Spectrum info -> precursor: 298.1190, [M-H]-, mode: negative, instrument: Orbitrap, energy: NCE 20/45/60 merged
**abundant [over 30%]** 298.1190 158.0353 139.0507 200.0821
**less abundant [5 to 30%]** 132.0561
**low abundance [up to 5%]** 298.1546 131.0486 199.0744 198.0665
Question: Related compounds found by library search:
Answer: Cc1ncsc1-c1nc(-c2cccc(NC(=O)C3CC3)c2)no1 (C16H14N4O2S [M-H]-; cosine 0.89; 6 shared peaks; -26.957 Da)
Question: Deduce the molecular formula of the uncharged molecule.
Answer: C16H17N3O3
Question: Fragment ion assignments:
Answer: 200.0821 C11H10N3O-, 158.0353 C8H4N3O-, 139.0507 C6H7N2O2-
Question: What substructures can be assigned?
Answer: amide; benzene ring
Question: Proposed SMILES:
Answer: O=C(Nc1cccc(-c2noc(C3CCCO3)n2)c1)C1CC1
